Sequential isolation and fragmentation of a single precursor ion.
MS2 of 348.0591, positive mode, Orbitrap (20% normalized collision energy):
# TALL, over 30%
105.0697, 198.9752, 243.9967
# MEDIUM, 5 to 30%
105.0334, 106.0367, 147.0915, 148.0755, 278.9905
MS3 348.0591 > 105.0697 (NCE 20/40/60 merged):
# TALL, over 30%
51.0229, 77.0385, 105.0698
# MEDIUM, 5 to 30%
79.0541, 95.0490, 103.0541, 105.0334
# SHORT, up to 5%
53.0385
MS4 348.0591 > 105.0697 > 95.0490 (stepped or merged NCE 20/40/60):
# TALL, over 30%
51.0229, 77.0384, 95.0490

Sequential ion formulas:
C17H19BrNO2+ -(C9H10BrNO2)-> C8H9+
1. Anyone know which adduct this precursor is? [M+H]+
2. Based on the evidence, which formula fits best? C17H18BrNO2
3. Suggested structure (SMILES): Cc1ccc(OCC(=O)NC(C)c2ccccc2)c(Br)c1
